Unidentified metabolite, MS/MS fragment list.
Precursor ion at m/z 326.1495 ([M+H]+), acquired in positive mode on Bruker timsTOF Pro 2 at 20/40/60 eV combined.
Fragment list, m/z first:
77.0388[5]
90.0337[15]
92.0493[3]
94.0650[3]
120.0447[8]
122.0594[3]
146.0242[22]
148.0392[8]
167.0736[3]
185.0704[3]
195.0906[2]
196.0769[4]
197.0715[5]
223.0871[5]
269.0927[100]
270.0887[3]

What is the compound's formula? C18H19N3O3. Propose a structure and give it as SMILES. O=C(NC1CC1)c1ccccc1NC(=O)c1noc2c1CCCC2.
